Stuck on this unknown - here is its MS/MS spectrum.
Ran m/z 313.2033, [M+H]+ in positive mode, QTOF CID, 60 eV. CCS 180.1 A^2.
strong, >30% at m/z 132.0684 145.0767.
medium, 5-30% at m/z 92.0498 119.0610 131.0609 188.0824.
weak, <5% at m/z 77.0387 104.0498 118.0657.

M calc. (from [M+H]+): 313.2033 - 1.0073 = 312.1960 Da
A 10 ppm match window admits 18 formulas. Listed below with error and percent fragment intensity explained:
C8H25FN10S -2.6 ppm, 73%
C18H24N4O +3.2 ppm, 100%
C8H22F2N10O +4.5 ppm, 79%
C11H21FN10 +8.2 ppm, 94%
The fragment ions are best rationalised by C18H24N4O (delta +3.2 ppm, RDBE 9).
My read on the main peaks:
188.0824 C10H10N3O+, loss of C8H15N
145.0767 C9H9N2+, loss of C9H16N2O
132.0684 C8H8N2+, loss of C10H17N2O
131.0609 C8H7N2+, loss of C10H18N2O
119.0610 C7H7N2+, loss of C11H18N2O
92.0498 C6H6N+, loss of C12H19N3O
Annotation: O=C(NCCc1nc2ccccc2[nH]1)N(CC1CC1)CC1CC1, C18H24N4O
